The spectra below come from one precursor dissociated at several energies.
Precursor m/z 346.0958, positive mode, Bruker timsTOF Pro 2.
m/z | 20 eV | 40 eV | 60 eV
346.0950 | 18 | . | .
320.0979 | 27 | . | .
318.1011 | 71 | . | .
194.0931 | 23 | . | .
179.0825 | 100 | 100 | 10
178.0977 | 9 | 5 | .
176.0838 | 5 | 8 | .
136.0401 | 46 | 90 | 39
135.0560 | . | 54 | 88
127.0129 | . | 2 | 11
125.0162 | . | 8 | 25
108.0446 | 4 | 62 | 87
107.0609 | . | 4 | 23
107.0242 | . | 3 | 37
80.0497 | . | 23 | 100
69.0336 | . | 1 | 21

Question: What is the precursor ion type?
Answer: [M+H]+
Question: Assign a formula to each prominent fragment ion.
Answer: 318.1011 C16H17ClN3O2+, 194.0931 C9H12N3O2+, 136.0401 C7H6NO2+, 135.0560 C7H7N2O+, 125.0162 C7H6Cl+, 108.0446 C6H6NO+, 107.0609 C6H7N2+, 107.0242 C5H3N2O+
Question: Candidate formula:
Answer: C17H16ClN3O3
Question: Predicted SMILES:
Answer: O=C1NCCN(C(=O)c2ncoc2C2CC2)C1c1ccccc1Cl
